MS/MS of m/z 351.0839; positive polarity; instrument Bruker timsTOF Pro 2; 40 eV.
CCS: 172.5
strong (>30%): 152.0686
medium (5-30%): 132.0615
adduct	[M+H]+
candidate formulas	C9H15F4N4O4P (-0.2 ppm), C13H14ClF3N4O2 (+2.5 ppm), C15H14F4O5 (-3.2 ppm), C13H23Cl2F2O2P (-4.2 ppm); 126 CHNOPSFCl formulas within 10 ppm
formula	C13H14ClF3N4O2
groups	amide; piperidine; pyrimidine; trifluoromethyl; aryl chloride
smiles	n1cncc(Cl)c1C(=O)NC1CCC(C(F)(F)F)N(C(C)=O)C1
